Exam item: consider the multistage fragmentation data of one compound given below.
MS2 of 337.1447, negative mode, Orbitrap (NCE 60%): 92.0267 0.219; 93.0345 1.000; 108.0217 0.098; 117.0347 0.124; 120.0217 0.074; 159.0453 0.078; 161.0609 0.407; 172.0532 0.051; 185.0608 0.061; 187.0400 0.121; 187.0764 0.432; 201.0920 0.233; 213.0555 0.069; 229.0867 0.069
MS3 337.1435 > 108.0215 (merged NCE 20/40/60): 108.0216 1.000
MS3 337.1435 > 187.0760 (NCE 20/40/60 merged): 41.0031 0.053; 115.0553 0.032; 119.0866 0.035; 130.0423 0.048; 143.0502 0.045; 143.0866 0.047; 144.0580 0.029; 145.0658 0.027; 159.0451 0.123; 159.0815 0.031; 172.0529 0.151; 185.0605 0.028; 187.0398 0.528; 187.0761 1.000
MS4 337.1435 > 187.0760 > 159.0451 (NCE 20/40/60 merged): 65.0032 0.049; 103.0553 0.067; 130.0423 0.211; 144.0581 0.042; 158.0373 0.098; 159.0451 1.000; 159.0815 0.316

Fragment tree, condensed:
C21H21O4- -(C15H17O2)-> C6H4O2-
C21H21O4- -(C9H10O2)-> C12H11O2- -(C2H4)-> C10H7O2-
{"adduct": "[M-H]-", "formula": "C21H22O4", "class": "Chalcones and dihydrochalcones", "smiles": "C=CC(C)(C)c1cc(C=CC(=O)c2ccc(OC)cc2)c(O)cc1O"}
